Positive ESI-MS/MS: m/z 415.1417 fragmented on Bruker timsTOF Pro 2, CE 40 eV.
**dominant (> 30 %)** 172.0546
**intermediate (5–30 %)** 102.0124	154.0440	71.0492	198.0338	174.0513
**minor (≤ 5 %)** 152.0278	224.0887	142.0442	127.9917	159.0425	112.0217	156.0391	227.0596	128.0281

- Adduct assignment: [M+H]+
- Candidate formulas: C13H25ClFN6O4P (-0.8 ppm), C18H21F3N4O2S (+1.7 ppm), C12H26N6O6S2 (-2.7 ppm), C10H22F4N6O5S (+8.6 ppm); 191 CHNOPSFCl formulas within 10 ppm
- Formula: C18H21F3N4O2S
- Main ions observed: 152.0278 C6H6N3S+; 102.0124 C2H4N3S+; 71.0492 C4H7O+
- Seeing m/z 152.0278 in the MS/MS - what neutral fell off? C12H16F3NO2
- Resolved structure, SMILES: CC(C)(CNC(=O)Nc1nnc(C2CCCO2)s1)c1ccc(C(F)(F)F)cc1
